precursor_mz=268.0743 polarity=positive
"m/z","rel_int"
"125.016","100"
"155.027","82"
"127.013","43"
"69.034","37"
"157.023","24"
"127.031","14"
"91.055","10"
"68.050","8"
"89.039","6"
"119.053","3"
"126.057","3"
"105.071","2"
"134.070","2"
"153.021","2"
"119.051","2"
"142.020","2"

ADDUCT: [M+H-NH3]+
FORMULA: C13H17ClN2O3
GROUPS: amide; benzene ring; aryl chloride
SMILES: Cc1cc(Cl)ccc1OCC(=O)NC(C)CC(N)=O
NAME: 3-[2-(4-chloro-2-methylphenoxy)acetamido]butanamide
INSTRUMENT: Bruker timsTOF Pro 2
COLLISION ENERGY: 40 eV
CCS: 169.4
